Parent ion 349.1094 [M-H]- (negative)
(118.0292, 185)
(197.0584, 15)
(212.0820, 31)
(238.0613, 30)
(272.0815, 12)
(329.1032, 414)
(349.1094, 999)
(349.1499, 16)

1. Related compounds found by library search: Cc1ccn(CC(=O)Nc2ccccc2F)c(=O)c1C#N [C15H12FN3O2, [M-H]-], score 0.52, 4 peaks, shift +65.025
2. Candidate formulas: C19H15FN4O2 (-3.5 ppm), C10H22F3N4O2PS (+3.9 ppm), C13H19F5O5 (+4.0 ppm); 47 CHNOPSFCl formulas within 5 ppm
3. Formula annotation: C19H15FN4O2
4. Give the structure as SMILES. c1cc2ccc(-c3nnc(C)o3)cc2n1CC(=O)Nc1ccccc1F
5. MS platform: Orbitrap ID-X
6. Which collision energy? NCE 20%
